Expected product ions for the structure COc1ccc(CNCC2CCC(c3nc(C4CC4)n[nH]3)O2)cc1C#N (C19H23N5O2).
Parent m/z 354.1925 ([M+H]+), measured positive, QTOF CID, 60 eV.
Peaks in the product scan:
- w (below 5%): 105.0342 [C7H5O+]
- m (5-30%): 65.0390 [C5H5+] 77.0388 [C6H5+] 103.0422 [C7H5N+] 117.0577 [C8H7N+] 118.0654 [C8H8N+] 119.0496 [C8H7O+]
- s (above 30% of base peak): 91.0546 [C7H7+] 146.0607 [C9H8NO+]
CCS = 184.9
